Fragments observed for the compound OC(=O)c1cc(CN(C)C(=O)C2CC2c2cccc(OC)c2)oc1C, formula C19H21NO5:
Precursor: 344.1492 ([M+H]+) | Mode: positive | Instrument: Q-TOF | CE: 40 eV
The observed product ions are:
5-30%:
147.081 [C10H11O+]; 157.066 [C11H9O+]; 144.058 [C10H8O+]; 132.058 [C9H8O+]
30-100%:
139.040 [C7H7O3+]; 160.053 [C10H8O2+]; 121.029 [C7H5O2+]; 175.077 [C11H11O2+]
CCS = 260.7
